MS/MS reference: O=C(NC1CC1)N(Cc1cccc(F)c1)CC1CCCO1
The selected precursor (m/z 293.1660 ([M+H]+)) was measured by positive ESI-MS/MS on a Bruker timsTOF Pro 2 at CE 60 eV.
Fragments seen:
# Ion m/z | Abund | Ion
83.029 | 21 | 
89.039 | 2 | C7H5+
109.045 | 100 | C7H6F+
